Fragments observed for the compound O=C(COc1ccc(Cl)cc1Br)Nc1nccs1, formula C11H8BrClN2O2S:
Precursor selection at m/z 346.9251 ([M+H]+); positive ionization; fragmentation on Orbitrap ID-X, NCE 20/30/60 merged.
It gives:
58.995   49
86.005   114 "C3H4NS+"
99.013   38
100.008   999 "C3H4N2S+"
101.016   265 "C3H5N2S+"
109.044   32
112.007   106 "C6H5Cl+"
113.016   530 "C4H5N2S+"
126.996   171 "C4H3N2OS+"
141.011   160 "C5H5N2OS+"
142.019   589 "C5H6N2OS+"
346.925   834 "C11H9BrClN2O2S+"
